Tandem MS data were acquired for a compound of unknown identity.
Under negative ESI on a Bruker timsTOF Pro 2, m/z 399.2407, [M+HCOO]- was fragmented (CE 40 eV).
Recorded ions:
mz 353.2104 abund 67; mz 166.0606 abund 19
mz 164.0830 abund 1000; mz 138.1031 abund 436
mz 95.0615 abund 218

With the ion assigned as [M+HCOO]-, the free molecule has mass 399.2407 - 44.9982 = 354.2425.
Q: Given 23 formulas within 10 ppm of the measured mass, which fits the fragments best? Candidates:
C21H30N4O +1.5 ppm, 100%
C18H31FN4O2 -1.7 ppm, 100%
C19H35N2O2P -3.2 ppm, 99%
C14H27FN10 +5.9 ppm, 100%
C18H34N4OS -8.0 ppm, 100%
Tie-break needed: C21H30N4O = C14H27FN10 on fragment coverage. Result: C21H30N4O (+1.5 ppm, RDBE 9).
Subformula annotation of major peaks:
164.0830 C8H10N3O-, loss of C14H21NO2
138.1031 C7H12N3-, loss of C15H19NO3
95.0615 C5H7N2-, loss of C17H24N2O3
Portions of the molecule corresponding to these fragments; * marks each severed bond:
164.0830 *C(=O)NC(C)Cc1cc(C)[nH]n1
138.1031 *NC(C)Cc1cc(C)[nH]n1
95.0615 *Cc1cc(C)[nH]n1
Best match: 7-tert-butyl-N-[1-(5-methyl-1H-pyrazol-3-yl)propan-2-yl]-1,2,3,4-tetrahydroisoquinoline-2-carboxamide (C21H30N4O), SMILES Cc1cc(CC(C)NC(=O)N2CCc3ccc(C(C)(C)C)cc3C2)n[nH]1
